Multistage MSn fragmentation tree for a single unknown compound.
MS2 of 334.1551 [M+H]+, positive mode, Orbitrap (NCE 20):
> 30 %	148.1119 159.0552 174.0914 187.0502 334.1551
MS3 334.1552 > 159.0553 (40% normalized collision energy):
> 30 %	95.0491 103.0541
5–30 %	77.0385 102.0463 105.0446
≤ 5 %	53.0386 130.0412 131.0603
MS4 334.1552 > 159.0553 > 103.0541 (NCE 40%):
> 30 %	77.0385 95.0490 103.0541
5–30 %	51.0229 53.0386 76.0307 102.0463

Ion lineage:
C20H20N3O2+ -(C11H13NO)-> C9H7N2O+ -(CN2O)-> C8H7+
Question: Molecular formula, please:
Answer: C20H19N3O2
Question: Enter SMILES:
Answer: CC1Cc2ccccc2N(C(=O)Cc2n[nH]c(=O)c3ccccc23)C1
